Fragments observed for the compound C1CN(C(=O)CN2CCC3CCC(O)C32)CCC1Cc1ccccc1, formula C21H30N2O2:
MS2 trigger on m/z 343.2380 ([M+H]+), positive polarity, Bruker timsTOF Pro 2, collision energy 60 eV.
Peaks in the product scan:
# dominant [> 30 %]
140.1076 [C8H14NO+]
# intermediate [5–30 %]
77.0396 [C6H5+],91.0547 [C7H7+],93.0702 [C7H9+],96.0812 [C6H10N+],97.0654 [C6H9O+],122.0969 [C8H12N+]
# minor [≤ 5 %]
83.0500 [C5H7O+]
CCS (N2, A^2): 191.8
